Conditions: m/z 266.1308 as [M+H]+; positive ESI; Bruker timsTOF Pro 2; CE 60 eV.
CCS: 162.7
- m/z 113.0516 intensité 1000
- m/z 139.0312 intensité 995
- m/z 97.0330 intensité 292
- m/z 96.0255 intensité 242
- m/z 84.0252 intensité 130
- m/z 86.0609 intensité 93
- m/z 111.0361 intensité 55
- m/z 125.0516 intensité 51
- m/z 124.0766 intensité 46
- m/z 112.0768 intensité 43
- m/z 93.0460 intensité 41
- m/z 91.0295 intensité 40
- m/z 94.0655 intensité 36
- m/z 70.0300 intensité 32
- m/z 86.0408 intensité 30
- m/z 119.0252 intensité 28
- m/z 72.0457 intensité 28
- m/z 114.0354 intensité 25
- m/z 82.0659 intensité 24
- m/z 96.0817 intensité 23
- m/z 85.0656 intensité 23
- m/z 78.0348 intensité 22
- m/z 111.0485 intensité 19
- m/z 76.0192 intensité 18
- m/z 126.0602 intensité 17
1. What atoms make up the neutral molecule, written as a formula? C13H16FN3O2
2. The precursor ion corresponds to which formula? C13H17FN3O2+
3. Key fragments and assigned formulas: 139.0312 C6H4FN2O+; 113.0516 C5H6FN2+; 112.0768 C6H10NO+; 111.0361 C5H4FN2+; 97.0330 C5H4FN+; 96.0255 C5H3FN+; 91.0295 C5H3N2+; 86.0609 C4H8NO+
4. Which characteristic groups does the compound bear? urea; pyridine; morpholine; aryl fluoride
5. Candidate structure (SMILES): C1COCC(C2CC2)N1C(=O)Nc1ccncc1F
6. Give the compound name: 3-cyclopropyl-N-(3-fluoropyridin-4-yl)morpholine-4-carboxamide
